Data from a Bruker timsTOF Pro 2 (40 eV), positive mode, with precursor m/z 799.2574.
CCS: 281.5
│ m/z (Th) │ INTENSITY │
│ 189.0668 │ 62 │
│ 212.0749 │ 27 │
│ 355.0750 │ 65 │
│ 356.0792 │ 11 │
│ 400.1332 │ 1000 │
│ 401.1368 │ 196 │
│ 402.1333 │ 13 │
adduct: [2M+H]+
formula: C20H21N3O4S
smiles: CC(NC(=O)c1cc(O)nc2ccccc12)c1ccc(S(=O)(=O)N(C)C)cc1
